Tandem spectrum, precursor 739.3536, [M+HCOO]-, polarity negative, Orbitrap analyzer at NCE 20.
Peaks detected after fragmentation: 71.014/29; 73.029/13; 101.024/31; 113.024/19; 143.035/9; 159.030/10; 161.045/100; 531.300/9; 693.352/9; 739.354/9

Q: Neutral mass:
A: 694.3564
Q: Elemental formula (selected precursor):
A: C37H55O15-
Q: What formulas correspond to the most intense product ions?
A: 161.045 C6H9O5-; 101.024 C4H5O3-; 71.014 C3H3O2-
Q: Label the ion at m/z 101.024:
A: C4H5O3-
Q: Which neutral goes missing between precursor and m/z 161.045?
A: C31H46O10
Q: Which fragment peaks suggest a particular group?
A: 113.024 = hexuronic-acid or hexose ring fragment
Q: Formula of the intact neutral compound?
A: C36H54O13
Q: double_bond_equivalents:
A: 10
Q: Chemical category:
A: Steroids and steroid derivatives / Steroid lactones
Q: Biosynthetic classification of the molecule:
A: Terpenoids / Steroids
Q: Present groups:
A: lactone, aldehyde, alcohol, methoxy, glycoside, steroid-type tetracycle
Q: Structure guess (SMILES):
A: COC1CC(OC2CCC3(C=O)C(CCC4C3CCC3(C)C(C5=CC(=O)OC5)CCC43O)C2)OC(C)C1OC1OC(CO)C(O)C(O)C1O
Q: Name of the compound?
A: Boivinide c
Q: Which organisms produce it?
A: Strophanthus boivinii
